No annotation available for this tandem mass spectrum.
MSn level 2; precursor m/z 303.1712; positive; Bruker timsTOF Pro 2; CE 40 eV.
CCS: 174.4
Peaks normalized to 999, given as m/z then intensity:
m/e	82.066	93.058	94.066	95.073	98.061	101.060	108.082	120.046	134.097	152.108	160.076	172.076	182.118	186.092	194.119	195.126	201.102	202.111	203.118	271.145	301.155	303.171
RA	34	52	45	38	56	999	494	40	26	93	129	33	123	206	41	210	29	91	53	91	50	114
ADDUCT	[M+H]+
FORMULA	C17H22N2O3
SMILES	COC(=O)CCCN1CCC(c2nc3ccccc3o2)CC1
